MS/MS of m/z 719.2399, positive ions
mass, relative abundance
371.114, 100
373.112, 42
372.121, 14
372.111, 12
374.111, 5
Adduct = [2M+Na]+
Formula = C18H21ClN2O3
Instrument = Bruker timsTOF Pro 2
Collision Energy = 20 eV
Ccs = 277.4
